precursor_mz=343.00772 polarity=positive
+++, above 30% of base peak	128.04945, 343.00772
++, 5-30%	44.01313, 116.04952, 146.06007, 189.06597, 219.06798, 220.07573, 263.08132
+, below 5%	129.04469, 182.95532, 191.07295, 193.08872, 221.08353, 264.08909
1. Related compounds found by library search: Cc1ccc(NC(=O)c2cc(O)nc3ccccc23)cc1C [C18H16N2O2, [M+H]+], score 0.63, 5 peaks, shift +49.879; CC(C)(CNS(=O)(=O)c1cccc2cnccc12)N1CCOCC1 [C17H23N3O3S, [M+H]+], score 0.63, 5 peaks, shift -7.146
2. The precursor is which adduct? [M+H]+
3. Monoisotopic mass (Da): 342.0004
4. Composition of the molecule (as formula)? C16H11BrN2O2
5. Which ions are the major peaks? 263.08132 C16H11N2O2+; 220.07573 C15H10NO+; 189.06597 C10H9N2O2+; 146.06007 C9H8NO+; 128.04945 C9H6N+
6. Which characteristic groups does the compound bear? amide, benzene ring, pyridine, aryl bromide
7. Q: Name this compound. 2-(4-bromophenoxy)quinoline-4-carboxamide
8. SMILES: c1ccc2c(C(N)=O)cc(Oc3ccc(Br)cc3)nc2c1
9. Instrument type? Orbitrap ID-X
10. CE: merged NCE 20/45/60
